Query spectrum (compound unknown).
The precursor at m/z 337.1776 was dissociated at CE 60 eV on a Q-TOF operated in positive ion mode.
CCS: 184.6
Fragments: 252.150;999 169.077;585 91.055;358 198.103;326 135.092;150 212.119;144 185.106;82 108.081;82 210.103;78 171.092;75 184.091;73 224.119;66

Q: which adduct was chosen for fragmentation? [M+H]+. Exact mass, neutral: 336.1699. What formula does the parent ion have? C18H21N6O+. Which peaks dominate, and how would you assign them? 252.150 C16H18N3+; 169.077 C11H9N2+; 91.055 C7H7+. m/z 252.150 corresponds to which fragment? C16H18N3+. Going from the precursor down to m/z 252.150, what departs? C2H3N3O. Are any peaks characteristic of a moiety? 91.055 = benzyl/tropylium. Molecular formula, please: C18H20N6O. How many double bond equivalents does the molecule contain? 12. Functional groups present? alcohol, aniline nitrogen, benzene ring, pyrrolidine, pyrimidine. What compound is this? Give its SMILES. OC1(Cn2ccnn2)CCN(c2ccnc(Cc3ccccc3)n2)C1. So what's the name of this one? 1-(2-benzylpyrimidin-4-yl)-3-[(1H-1,2,3-triazol-1-yl)methyl]pyrrolidin-3-ol.
